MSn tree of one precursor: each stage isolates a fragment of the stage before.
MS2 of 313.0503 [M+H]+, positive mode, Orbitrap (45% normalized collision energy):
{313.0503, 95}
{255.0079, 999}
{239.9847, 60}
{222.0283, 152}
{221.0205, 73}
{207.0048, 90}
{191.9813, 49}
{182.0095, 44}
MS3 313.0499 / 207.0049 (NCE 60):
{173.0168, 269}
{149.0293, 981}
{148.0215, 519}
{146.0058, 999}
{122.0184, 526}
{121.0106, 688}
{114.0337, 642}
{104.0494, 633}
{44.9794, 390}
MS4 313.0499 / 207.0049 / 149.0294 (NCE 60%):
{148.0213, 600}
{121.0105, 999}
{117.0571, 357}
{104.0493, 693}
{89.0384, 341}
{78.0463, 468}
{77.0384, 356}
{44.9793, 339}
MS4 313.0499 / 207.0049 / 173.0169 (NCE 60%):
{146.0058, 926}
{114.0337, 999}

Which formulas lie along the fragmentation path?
C13H17N2OS3+, minus C4H10OS gives C9H7N2S2+, minus H2S gives C9H5N2S+
{"formula": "C13H16N2OS3", "smiles": "CSc1nc(SC)c2c3c(sc2n1)COC(C)(C)C3"}
